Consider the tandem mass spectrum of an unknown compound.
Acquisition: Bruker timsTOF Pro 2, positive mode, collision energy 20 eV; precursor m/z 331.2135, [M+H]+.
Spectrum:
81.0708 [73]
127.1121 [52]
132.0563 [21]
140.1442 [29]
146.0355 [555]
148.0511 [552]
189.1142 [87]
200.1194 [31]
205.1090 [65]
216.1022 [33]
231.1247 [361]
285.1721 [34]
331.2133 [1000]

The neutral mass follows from [M+H]+ as 331.2135 - 1.0073 = 330.2062 Da.
Candidates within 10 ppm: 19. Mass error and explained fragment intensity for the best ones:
C11H26N10S -0.1 ppm, 94%
C18H26N4O2 +2.0 ppm, 100%
C16H31N2O3P -3.0 ppm, 98%
C17H31ClN2O2 -3.6 ppm, 98%
Candidate C18H26N4O2 preferred (+2.0 ppm, RDBE 8); candidates such as C16H31N2O3P achieve the same coverage only with more heteroatom kinds.
Can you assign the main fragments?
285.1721 C16H21N4O+, loss of ethanol (C2H6O)
231.1247 C12H15N4O+, loss of C6H12O
205.1090 C10H13N4O+, loss of C8H14O
189.1142 C10H13N4+, loss of C8H14O2
148.0511 C7H6N3O+, loss of C11H21NO
146.0355 C7H4N3O+, loss of C11H23NO
127.1121 C8H15O+, loss of C10H12N4O
81.0708 C6H9+, loss of C12H18N4O2
Pieces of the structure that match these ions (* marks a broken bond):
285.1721 *C1CC(N(CCC)C(=O)c2cnn3ccncc23)C1(C)C
231.1247 *CC(*)N(CCC)C(=O)c1cnn2ccncc12
205.1090 *N(CCC)C(=O)c1cnn2ccncc12
148.0511 *C(=O)c1cnn2ccncc12
Spectrum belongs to N-(3-ethoxy-2,2-dimethylcyclobutyl)-N-propylpyrazolo[1,5-a]pyrazine-3-carboxamide (C18H26N4O2); structure given as CCCN(C(=O)c1cnn2ccncc12)C1CC(OCC)C1(C)C.
